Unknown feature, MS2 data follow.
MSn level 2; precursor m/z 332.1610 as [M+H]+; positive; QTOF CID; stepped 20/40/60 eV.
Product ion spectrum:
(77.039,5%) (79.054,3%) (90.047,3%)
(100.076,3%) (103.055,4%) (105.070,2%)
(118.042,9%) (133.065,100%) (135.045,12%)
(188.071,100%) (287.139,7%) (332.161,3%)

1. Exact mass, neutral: 331.1532
2. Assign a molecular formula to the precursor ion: C17H22N3O4+
3. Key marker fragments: 77.039 = phenyl
4. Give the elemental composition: C17H21N3O4
5. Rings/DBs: 9
6. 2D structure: COc1ccc(-c2cnc(CN3CC(OC)CC3C(N)=O)o2)cc1
